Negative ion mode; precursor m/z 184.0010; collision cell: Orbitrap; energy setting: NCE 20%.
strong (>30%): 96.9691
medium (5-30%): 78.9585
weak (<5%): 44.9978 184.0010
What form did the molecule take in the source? [M-H]-. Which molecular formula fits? C3H8NO6P. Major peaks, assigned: 96.9691 H2O4P-; 78.9585 O3P-. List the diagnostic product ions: 96.9691 = dihydrogen phosphate, 78.9585 = metaphosphate. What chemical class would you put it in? Amino acids, peptides, and analogues. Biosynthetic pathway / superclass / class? Amino acids and Peptides > Small peptides. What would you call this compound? dl-O-Phosphoserine. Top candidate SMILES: NC(COP(=O)(O)O)C(=O)O. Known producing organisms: Escherichia coli, Homo sapiens, Caenorhabditis elegans, Arabidopsis thaliana.
